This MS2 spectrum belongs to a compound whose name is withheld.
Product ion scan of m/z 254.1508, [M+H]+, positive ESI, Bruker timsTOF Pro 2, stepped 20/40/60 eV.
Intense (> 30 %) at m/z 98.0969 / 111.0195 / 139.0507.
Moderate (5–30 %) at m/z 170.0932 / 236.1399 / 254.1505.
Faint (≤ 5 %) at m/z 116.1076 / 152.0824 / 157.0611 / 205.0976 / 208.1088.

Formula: C12H19N3O3
Smiles: CCOc1cc(C(=O)N(C)C2CCCC2O)n[nH]1
